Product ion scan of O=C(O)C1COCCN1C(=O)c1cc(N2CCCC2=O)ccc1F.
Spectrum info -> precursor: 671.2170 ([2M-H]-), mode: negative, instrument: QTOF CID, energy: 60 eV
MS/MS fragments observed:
271.107=10 (C15H15N2O3-);
247.087=10;
241.098=8 (C14H13N2O2-);
222.057=69 (C11H9FNO3-);
178.067=100;
158.062=9 (C10H8NO-)
